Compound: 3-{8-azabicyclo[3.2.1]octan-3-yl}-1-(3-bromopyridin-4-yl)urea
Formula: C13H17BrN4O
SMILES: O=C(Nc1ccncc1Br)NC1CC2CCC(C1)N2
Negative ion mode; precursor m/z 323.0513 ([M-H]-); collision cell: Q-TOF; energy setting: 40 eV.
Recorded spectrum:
M/Z: 78.919; 91.030; 97.053; 170.955
INTENSITY: 13; 17; 2; 100
ann: Br-; C5H3N2-; -; C5H4BrN2-
